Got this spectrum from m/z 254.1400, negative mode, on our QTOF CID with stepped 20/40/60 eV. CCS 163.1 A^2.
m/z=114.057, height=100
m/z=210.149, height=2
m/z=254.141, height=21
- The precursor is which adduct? [M-H]-
- Which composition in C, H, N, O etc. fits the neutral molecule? C13H21NO4
- Count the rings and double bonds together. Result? 4
- Identify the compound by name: (2R)-1-[3-(oxan-3-yl)propanoyl]pyrrolidine-2-carboxylic acid
- SMILES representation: O=C(O)C1CCCN1C(=O)CCC1CCCOC1
